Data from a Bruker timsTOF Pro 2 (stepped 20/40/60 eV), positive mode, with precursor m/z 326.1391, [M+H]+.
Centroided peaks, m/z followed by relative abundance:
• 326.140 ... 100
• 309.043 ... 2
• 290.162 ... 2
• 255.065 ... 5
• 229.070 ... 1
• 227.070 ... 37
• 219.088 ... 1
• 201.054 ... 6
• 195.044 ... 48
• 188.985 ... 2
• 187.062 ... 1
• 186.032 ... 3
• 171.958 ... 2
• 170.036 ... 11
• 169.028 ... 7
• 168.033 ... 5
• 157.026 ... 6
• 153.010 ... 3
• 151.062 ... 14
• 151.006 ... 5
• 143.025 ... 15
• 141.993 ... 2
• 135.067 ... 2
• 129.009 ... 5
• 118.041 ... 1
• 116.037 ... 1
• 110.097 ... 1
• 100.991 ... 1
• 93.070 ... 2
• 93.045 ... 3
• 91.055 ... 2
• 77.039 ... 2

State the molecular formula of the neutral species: C14H20ClN5O2. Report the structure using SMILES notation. O(C)C1CC(C(=O)N2CCCC2)N(c2ncnc(N)c2Cl)C1.
